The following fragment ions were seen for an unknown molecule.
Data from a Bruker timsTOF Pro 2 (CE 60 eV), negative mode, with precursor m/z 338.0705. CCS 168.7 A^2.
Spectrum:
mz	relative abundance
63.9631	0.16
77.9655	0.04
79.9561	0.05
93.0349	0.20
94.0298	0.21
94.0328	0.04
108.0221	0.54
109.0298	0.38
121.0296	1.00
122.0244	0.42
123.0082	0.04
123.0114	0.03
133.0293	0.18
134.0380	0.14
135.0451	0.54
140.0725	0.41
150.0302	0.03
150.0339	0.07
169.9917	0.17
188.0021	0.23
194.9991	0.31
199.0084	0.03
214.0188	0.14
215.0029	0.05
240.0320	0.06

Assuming [M-H]-, what neutral mass results? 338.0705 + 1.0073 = 339.0778 Da.
88 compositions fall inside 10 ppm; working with C15H17NO6S (+0.3 ppm; RDBE 8).
Interpretation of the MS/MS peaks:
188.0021 C6H6NO4S-, loss of C9H10O2
140.0725 C7H10NO2-, loss of C8H6O4S
135.0451 C8H7O2-, loss of C7H9NO4S
121.0296 C7H5O2-, loss of C8H11NO4S
109.0298 C6H5O2-, loss of C9H11NO4S
108.0221 C6H4O2-, loss of C9H12NO4S
94.0298 C5H4NO-, loss of C10H12O5S
Fragmentation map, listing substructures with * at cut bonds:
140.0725 *N1C2CCC1C(C(=O)O)C2
135.0451 *c1cccc2c1OCCO2
Result: 7-(2,3-dihydro-1,4-benzodioxine-5-sulfonyl)-7-azabicyclo[2.2.1]heptane-2-carboxylic acid | C15H17NO6S | O=C(O)C1CC2CCC1N2S(=O)(=O)c1cccc2c1OCCO2
